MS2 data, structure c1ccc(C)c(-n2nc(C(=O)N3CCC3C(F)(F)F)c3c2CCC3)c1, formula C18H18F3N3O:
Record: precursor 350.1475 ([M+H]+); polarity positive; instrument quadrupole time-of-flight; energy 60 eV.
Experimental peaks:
MAJOR	91.054, 130.066, 131.073, 142.066, 155.065, 156.077, 169.078, 170.097, 181.078, 182.085, 225.103
MODERATE	115.054, 128.056, 154.066, 168.081, 223.087
Ion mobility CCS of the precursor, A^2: 177.4
